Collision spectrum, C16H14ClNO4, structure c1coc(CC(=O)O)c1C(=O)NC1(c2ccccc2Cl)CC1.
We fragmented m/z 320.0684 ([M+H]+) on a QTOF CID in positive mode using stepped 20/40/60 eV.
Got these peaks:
97.029|11 [C5H5O2+];115.055|26 [C9H7+];116.062|25 [C9H8+];125.024|100 [C6H5O3+];151.032|11 [C9H8Cl+];153.022|15 [C10H3NO+];168.058|75 [C9H11ClN+].
Collision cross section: 169.7
